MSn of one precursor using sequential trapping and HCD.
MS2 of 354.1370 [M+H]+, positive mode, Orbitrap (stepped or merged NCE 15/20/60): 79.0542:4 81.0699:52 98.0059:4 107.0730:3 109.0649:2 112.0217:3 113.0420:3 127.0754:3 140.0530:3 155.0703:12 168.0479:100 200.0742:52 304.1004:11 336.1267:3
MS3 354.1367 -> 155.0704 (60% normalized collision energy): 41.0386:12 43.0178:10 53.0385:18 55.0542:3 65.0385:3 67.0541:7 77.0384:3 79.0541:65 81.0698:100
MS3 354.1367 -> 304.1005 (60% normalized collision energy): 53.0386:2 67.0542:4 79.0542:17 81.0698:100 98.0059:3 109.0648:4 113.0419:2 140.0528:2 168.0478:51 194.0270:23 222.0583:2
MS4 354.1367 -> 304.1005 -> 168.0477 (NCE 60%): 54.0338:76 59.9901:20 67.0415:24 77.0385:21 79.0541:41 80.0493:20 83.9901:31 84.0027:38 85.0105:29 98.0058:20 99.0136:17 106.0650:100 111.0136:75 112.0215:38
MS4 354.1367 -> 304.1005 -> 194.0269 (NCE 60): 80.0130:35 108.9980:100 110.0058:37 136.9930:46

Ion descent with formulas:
C17H24NO5S+ -(C9H13NO2S)-> C8H11O3+
C17H24NO5S+ -(CH6O2)-> C16H18NO3S+ -(C8H8O2)-> C8H10NOS+
C17H24NO5S+ -(CH6O2)-> C16H18NO3S+ -(C7H10O)-> C9H8NO2S+
Formula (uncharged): C17H23NO5S. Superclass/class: Thiophene carboxylic acids and derivatives. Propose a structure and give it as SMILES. O(C)C(=O)c1cc(CCC)sc1NC(=O)C1CCCCC1C(=O)O.
